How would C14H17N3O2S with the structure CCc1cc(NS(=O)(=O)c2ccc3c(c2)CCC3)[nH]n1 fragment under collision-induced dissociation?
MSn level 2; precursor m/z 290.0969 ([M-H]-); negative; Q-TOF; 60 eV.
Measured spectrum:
63.963 / 100%
94.040 / 5%
95.050 / 2%
108.059 / 4%
109.066 / 16%
117.072 / 34%
132.051 / 5%
133.067 / 46%
133.072 / 7%
179.060 / 5%
181.035 / 16%
CCS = 170.9
